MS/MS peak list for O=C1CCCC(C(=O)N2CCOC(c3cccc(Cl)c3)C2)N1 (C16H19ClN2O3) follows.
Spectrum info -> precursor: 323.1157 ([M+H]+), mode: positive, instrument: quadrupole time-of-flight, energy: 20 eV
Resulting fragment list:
98.0607 614
197.0931 23
198.0687 632
226.0632 134
234.0688 31
305.1048 43
323.1163 999
